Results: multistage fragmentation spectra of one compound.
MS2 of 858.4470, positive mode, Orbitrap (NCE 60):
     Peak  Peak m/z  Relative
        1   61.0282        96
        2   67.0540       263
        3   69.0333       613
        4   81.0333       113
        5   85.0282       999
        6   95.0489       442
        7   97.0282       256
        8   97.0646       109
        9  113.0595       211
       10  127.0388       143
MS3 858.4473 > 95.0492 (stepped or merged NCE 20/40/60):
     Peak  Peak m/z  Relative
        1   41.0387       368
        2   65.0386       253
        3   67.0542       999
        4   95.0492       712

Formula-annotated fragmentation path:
C42H68NO17+ -(C36H61NO16)-> C6H7O+
Ion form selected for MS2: [M+NH4]+. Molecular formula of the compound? C42H64O17. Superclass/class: Lipids and lipid-like molecules > Steroids and steroid derivatives > Steroidal glycosides. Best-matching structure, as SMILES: COC1CC(OC2CCC3(C)C(=CCC4C3CCC3(C)C(C5=CC(=O)OC5)CCC43O)C2)OC(C)C1OC1OC(COC2OC(CO)C(O)C(O)C2O)C(O)C(O)C1O.
